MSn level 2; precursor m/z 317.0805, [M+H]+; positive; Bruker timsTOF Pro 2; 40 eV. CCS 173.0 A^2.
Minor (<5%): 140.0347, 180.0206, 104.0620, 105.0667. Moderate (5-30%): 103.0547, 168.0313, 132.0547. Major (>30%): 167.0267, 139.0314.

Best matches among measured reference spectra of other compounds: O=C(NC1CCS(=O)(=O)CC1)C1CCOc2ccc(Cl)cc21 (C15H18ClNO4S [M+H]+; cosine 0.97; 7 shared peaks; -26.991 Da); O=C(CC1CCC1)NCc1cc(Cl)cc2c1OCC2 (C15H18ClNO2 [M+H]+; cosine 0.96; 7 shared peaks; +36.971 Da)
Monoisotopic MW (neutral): 316.0727
MolecularFormula: C15H13ClN4O2
Looking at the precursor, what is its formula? C15H14ClN4O2+
Major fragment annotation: 167.0267 C9H8ClO+, 139.0314 C8H8Cl+, 103.0547 C8H7+
What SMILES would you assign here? Cc1noc2ncnc(NCc3cc(Cl)cc4c3OCC4)c12
